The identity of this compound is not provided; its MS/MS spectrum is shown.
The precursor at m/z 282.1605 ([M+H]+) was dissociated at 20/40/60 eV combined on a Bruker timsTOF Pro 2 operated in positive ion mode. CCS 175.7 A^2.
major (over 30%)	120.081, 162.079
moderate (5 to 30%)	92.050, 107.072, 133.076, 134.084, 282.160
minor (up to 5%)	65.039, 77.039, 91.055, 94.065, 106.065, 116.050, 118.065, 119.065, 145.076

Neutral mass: 281.1528
m/z 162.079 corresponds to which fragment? C9H10N2O+
Lost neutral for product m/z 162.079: C8H10N
Provide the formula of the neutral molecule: C17H19N3O
Proposed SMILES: c1cnc(C(C)Nc2ccc3c(c2)CCC(=O)N3)cc1C
